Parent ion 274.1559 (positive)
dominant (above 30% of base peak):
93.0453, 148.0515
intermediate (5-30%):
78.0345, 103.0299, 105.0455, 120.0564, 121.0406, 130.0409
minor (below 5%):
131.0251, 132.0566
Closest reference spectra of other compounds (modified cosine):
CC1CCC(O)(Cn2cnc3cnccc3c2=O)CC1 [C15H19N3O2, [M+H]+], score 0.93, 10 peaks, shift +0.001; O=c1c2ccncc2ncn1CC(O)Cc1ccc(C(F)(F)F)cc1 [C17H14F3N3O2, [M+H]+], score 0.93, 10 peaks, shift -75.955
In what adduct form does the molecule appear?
[M+H]+
Computed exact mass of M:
273.1477
Which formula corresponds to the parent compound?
C15H19N3O2
Annotate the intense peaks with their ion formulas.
148.0515 C7H6N3O+, 132.0566 C7H6N3+, 131.0251 C7H3N2O+, 130.0409 C7H4N3+, 120.0564 C6H6N3+
Which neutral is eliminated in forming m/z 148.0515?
C8H14O
Suggested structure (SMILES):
O=c1c2ccncc2ncn1CC(O)CC1CCCC1
Which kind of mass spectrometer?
Bruker timsTOF Pro 2
CE:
60 eV
